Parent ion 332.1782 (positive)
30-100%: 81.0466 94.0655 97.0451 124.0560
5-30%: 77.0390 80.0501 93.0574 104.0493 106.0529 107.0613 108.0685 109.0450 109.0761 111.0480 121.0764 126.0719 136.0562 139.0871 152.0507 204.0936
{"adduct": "[M+H]+", "candidate_formulas": "C13H25F4N3S (+1.2 ppm), C19H26NO2P (+2.4 ppm), C10H27ClFN7S (-3.6 ppm), C9H24F2N7O2P (+3.6 ppm), C18H22FN3O2 (+4.0 ppm); 35 CHNOPSFCl formulas within 10 ppm", "formula": "C18H22FN3O2", "diagnostic_ions": "109.0450 = fluorobenzyl; 77.0390 = phenyl", "smiles": "Cc1ccc(NC(=O)C2CCOC2c2cnn(C(C)C)c2)cc1F", "instrument": "Bruker timsTOF Pro 2", "collision_energy": "60 eV"}
